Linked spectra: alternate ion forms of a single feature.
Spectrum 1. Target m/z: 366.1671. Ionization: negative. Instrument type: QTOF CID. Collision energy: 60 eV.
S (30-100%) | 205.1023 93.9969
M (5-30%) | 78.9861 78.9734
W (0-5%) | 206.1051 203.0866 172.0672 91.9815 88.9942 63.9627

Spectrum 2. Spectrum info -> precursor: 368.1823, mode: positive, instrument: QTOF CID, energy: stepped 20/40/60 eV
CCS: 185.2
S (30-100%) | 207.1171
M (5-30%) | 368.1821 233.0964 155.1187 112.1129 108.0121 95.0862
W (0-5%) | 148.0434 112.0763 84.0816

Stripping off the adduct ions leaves 367.1744 from 366.1671 as [M-H]-, 367.1750 from 368.1823 as [M+H]+.
FORMULA	C15H27F2N3O3S
FRAGMENTS	from the [M+H]+ precursor, 155.1187 C8H15N2O+, 112.1129 C7H14N+, 112.0763 C6H10NO+, 108.0121 C2H6NO2S+, 95.0862 C7H11+
SMILES	O=S(C)(=O)NCCC1CCCCN1C(=O)NC1CCC(F)(F)CC1
